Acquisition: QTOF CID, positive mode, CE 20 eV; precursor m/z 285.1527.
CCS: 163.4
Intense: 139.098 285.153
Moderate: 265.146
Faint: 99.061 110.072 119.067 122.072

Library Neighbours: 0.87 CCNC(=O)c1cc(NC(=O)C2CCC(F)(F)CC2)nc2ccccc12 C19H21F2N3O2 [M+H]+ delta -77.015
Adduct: [M+H]+
Candidate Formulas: C13H18F2N4O (+2.0 ppm), C15H24O3S (+2.8 ppm), C11H24O8 (-6.0 ppm), C10H22F2N4OS (-9.9 ppm); 19 CHNOPSFCl formulas within 10 ppm
Formula: C13H18F2N4O
Precursor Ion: C13H19F2N4O+
Fragments: 265.146 C13H18FN4O+, 139.098 C6H11N4+, 122.072 C6H8N3+, 110.072 C5H8N3+
Smiles: O=C(NCc1nncn1C1CC1)C1CCCC(F)(F)C1
